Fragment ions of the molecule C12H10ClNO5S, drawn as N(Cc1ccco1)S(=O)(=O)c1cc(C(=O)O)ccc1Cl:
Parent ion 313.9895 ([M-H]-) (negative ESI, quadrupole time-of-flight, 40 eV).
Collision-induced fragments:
Major (above 30% of base peak): m/z 160.0075
Moderate (5-30%): m/z 189.9736	141.9963	114.9855	64.9710
Minor (below 5%): m/z 234.0228	91.0188	63.9628
